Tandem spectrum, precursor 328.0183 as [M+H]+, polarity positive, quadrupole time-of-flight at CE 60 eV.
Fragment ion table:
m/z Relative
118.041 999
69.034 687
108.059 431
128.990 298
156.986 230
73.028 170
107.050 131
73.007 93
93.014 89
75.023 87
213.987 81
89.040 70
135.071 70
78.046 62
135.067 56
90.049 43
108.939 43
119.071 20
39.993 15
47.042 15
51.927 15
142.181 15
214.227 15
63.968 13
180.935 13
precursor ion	C13H15BrNO4+
formula	C13H14BrNO4
rdbe	7
groups	carboxylic acid, amide, benzene ring, aryl bromide
smiles	O=C(NCC(Oc1ccc(Br)cc1)C(=O)O)C1CC1
name	2-(4-bromophenoxy)-3-(cyclopropylformamido)propanoic acid
